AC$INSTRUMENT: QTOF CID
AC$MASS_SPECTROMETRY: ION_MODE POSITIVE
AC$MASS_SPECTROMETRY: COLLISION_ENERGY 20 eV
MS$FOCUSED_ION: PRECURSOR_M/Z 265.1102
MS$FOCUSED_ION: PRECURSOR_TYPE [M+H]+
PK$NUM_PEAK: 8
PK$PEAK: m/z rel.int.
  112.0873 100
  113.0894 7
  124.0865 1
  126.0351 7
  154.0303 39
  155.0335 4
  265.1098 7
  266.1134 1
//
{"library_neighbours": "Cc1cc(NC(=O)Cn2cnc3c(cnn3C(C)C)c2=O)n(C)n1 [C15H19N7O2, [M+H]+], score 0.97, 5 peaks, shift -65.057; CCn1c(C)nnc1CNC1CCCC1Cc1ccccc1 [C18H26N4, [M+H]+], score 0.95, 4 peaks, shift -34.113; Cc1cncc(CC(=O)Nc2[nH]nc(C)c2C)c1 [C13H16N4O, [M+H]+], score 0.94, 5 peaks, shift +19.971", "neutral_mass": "264.1023", "formula": "C12H13FN4O2", "smiles": "Cc1cc(NC(=O)Cn2cc(F)ccc2=O)n(C)n1"}
